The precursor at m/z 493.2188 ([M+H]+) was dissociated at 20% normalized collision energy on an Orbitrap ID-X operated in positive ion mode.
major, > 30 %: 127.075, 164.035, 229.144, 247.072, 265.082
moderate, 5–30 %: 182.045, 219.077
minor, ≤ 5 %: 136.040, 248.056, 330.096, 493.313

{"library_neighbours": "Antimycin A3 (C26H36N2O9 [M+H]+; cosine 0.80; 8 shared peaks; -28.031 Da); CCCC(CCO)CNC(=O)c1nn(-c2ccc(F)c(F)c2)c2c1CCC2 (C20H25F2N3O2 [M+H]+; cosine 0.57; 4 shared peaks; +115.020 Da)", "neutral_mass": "492.2108", "formula": "C24H32N2O9", "precursor_ion": "C24H33N2O9+", "fragments": "265.082 C12H13N2O5+, 247.072 C12H11N2O4+, 229.144 C12H21O4+, 164.035 C8H6NO3+, 127.075 C7H11O2+", "smiles": "CC=C(NC(=O)c1cccc(NC=O)c1O)C(=O)OC(C)C(OC(=O)C(C)CC)C(CC)C(=O)O"}
